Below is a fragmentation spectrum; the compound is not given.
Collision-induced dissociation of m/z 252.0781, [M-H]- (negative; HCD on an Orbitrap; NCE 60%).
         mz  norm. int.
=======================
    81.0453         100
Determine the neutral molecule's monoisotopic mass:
253.0851
Formula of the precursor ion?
C14H10N3O2-
Major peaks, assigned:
81.0453 C4H5N2-
Formula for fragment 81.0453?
C4H5N2-
Loss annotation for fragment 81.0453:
C10H5NO2
Proposed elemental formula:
C14H11N3O2
Degree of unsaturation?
11
Moieties:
carboxylic acid; benzene ring; pyridine; imidazole
Which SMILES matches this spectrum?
Cc1nccn1-c1cc(C(=O)O)c2ccccc2n1
